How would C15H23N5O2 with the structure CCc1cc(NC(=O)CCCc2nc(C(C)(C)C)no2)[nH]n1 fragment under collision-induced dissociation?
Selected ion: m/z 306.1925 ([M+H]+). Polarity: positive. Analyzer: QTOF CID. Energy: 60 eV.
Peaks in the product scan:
(67.0289, 3) C3H3N2+
(69.0084, 4) C2HN2O+
(83.0479, 5)
(84.0558, 50) C3H6N3+
(95.0604, 6) C5H7N2+
(96.0563, 4) C4H6N3+
(97.0636, 11)
(110.0351, 18) C4H4N3O+
(112.0874, 100) C5H10N3+
(122.0721, 8) C6H8N3+
(133.0661, 4)
(138.0663, 10) C6H8N3O+
(148.0876, 39) C8H10N3+
(162.1039, 4) C9H12N3+
